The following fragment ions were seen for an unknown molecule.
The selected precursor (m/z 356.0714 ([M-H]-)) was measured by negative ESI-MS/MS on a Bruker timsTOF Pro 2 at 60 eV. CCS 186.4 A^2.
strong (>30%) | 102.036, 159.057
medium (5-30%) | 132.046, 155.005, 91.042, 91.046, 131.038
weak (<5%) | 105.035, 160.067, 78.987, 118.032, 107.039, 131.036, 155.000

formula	C17H15N3O4S
smiles	CS(=O)(=O)c1ccc(NC(=O)Cc2n[nH]c(=O)c3ccccc23)cc1
